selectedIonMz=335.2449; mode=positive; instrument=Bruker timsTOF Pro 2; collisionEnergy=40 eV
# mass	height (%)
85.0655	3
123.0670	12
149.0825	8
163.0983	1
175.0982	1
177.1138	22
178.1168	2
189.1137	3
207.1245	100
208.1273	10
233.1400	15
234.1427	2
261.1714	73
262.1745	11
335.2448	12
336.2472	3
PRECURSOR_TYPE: [M+H]+
Which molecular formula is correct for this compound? C18H30N4O2
Molecular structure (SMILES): CC(C)COC1CCN(c2nccc(NC3CCCOC3)n2)CC1
